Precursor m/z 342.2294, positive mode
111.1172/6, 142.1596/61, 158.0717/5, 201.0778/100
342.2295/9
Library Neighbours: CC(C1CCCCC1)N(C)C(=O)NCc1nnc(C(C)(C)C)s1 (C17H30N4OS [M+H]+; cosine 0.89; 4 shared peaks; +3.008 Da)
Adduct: [M+H]+
Neutral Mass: 341.2216
Formula: C19H27N5O
Fragments: 201.0778 C10H9N4O+; 158.0717 C9H8N3+; 142.1596 C9H20N+; 111.1172 C8H15+
Groups: urea, benzene ring
Smiles: CN(C(=O)NCc1ncnn1-c1ccccc1)C1CCC(C)(C)CC1
Instrument: Bruker timsTOF Pro 2
Collision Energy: 20 eV
Ccs: 192.9
